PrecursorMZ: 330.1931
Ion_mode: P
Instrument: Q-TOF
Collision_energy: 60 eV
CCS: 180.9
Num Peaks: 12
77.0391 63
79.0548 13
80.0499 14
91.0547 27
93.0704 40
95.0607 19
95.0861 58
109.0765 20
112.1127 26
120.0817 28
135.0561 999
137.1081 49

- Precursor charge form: [M+H]+
- Composition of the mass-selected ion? C17H24N5O2+
- MS2 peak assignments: 137.1081 C8H13N2+; 135.0561 C7H7N2O+; 95.0861 C7H11+; 93.0704 C7H9+
- The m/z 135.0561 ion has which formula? C7H7N2O+
- Product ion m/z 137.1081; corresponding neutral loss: C9H11N3O2
- What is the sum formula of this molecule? C17H23N5O2
- Canonical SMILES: C1CCc2c(C(=O)NC3(c4noc(C)n4)CCCCCC3)n[nH]c21
